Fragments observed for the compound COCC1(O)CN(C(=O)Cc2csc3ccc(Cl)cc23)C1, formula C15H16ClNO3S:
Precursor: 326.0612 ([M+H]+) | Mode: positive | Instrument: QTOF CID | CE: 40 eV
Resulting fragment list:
{"mzs": [180.9881,71.0491,118.0868,100.0759,68.0497],
 "intensities": [999,258,240,84,37],
 "annotation": ["C9H6ClS+","C4H7O+","C5H12NO2+","C5H10NO+","C4H6N+"]}
Ion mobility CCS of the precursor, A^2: 172.7
